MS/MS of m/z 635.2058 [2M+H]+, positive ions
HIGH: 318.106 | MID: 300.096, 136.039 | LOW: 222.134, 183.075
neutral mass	317.0987
formula	C13H14F3N3O3
rdbe	7
smiles	C(N1CCC(NC(=O)c2cncc(C)c2O)C1=O)C(F)(F)F
instrument	Bruker timsTOF Pro 2
collision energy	40 eV
ccs	230.1
